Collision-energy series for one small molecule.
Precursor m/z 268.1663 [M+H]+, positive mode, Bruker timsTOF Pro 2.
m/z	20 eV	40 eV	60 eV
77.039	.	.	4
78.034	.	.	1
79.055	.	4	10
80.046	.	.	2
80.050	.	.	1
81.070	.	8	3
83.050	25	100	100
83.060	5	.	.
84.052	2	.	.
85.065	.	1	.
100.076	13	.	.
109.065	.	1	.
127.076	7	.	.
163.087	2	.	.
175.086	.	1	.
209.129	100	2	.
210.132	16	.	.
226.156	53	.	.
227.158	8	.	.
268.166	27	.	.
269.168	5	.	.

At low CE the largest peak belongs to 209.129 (C11H17N2O2+); by high CE, 83.050 (C5H7O+) is largest.
FORMULA	C13H21N3O3
SMILES	CC(=O)NC(C)(C)c1noc(CC2CCOCC2)n1
NAME	N-(2-{5-[(oxan-4-yl)methyl]-1,2,4-oxadiazol-3-yl}propan-2-yl)acetamide
